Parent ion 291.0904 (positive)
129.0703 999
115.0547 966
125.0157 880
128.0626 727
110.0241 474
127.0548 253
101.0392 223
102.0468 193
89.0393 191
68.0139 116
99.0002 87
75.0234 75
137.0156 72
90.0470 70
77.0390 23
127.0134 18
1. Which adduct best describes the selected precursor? [M+H]+
2. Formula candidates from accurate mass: C11H8F2N8 (-3.0 ppm), C14H20Cl2O2 (-3.1 ppm), C15H15ClN2O2 (+3.2 ppm), C10H21ClFO4P (-6.5 ppm), C13H19FO2S2 (+7.1 ppm); 46 CHNOPSFCl formulas within 10 ppm
3. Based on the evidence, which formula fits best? C15H15ClN2O2
4. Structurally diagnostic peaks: 125.0157 = chlorobenzyl
5. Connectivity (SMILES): Cc1ocnc1C(=O)NCC1(c2ccccc2Cl)CC1
6. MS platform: Bruker timsTOF Pro 2
7. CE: 60 eV
8. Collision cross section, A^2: 161.1
